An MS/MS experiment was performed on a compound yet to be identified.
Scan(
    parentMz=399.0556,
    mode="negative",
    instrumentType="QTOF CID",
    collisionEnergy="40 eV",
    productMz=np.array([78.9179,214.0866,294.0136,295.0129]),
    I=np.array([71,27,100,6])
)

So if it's [M+HCOO]-, the molecule itself is 399.0556 - 44.9982 = 354.0574 Da.
Allowing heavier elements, C15H19BrN2O3 fits at -1.4 ppm (RDBE 7).
Major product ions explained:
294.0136 C13H13BrNO2-, loss of C3H7NO3
214.0866 C13H12NO2-, loss of C3H8BrNO3
78.9179 Br-, loss of C16H20N2O5; bromide
Suggested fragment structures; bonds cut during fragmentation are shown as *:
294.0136 *C1(O)CCCN(C(=O)c2cc(C)cc(Br)c2)C1
214.0866 *c1cc(C)cc(C(=O)N2CCCC(*)(O)C2)c1
The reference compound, Cc1cc(Br)cc(C(=O)N2CCCC(O)(CC(N)=O)C2)c1, has the formula C15H19BrN2O3.
